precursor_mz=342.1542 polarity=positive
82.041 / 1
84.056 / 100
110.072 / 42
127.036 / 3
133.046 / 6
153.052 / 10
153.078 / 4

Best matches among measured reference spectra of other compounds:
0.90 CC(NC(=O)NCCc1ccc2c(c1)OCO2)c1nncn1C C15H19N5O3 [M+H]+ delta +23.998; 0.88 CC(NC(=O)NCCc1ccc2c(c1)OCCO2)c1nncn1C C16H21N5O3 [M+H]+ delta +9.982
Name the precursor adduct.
[M+H]+
Which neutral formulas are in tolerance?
C12H28ClN5S2 (-1.6 ppm), C15H18F3N5O (+1.7 ppm), C15H23F4NOS (+9.6 ppm); 43 CHNOPSFCl formulas within 10 ppm
Based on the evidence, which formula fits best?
C15H18F3N5O
Any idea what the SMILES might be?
CC(NC(=O)NCCc1ccc(C(F)(F)F)cc1)c1nncn1C
Instrument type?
Bruker timsTOF Pro 2
CE:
60 eV
Collision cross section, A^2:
165.6
